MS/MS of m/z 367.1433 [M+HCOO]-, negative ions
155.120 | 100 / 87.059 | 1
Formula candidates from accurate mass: C17H23ClN2O2 (+0.9 ppm), C12H24Cl2N6 (+3.6 ppm), C10H19F5N4O2 (+7.1 ppm); 38 CHNOPSFCl formulas within 10 ppm. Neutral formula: C17H23ClN2O2. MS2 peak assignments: 155.120 C8H15N2O-. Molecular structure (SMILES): CC(NC(=O)CCc1ccccc1Cl)C(=O)NC1CCCC1. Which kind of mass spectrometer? Bruker timsTOF Pro 2. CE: 40 eV. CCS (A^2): 188.4.
